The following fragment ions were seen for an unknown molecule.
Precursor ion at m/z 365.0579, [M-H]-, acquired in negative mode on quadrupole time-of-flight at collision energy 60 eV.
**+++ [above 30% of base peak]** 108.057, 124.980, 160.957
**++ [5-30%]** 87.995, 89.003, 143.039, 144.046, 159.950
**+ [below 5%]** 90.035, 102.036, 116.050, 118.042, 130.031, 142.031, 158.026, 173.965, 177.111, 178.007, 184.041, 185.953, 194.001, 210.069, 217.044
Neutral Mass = 366.0650
Precursor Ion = C16H15Cl2N4O2-
Fragments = 194.001 C9H5ClNO2-, 160.957 C6H3Cl2O-, 124.980 C6H2ClO-, 108.057 C5H6N3-, 89.003 C6HO-
Formula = C16H16Cl2N4O2
Rdbe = 10
Groups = amide; phenol; aniline nitrogen; benzene ring; piperazine; aryl chloride
Smiles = Cc1nccnc1N1CCN(C(=O)c2c(O)cc(Cl)cc2Cl)CC1
